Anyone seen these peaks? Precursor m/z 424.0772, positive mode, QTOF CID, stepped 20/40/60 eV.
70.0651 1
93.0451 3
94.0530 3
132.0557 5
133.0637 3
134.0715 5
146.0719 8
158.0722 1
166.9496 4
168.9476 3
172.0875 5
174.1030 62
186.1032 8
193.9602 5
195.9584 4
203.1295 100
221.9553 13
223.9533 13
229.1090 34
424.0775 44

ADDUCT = [M+H]+
NEUTRAL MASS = 423.0695
FORMULA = C20H18BrN5O
FRAGMENTS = 229.1090 C12H13N4O+; 221.9553 C9H5BrNO+; 203.1295 C11H15N4+; 193.9602 C8H5BrN+; 186.1032 C11H12N3+; 174.1030 C10H12N3+; 146.0719 C8H8N3+; 134.0715 C7H8N3+
SMILES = O=C(c1cc2cc(Br)ccc2[nH]1)N1CCCC(c2nnc3ccccn23)C1
